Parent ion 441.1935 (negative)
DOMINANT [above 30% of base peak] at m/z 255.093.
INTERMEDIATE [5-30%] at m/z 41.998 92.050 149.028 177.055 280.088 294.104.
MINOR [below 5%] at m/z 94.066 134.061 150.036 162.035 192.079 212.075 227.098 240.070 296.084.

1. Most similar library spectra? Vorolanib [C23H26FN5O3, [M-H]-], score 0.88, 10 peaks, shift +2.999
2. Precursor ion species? [M-H]-
3. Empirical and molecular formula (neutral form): C23H27FN4O4
4. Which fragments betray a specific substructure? 41.998 = cyanate
5. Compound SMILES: Cc1[nH]c(C=C2C(=O)Nc3ccc(F)cc32)c(C)c1C(=O)NCC(O)CN1CCOCC1
6. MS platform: Orbitrap ID-X
7. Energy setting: NCE 60%
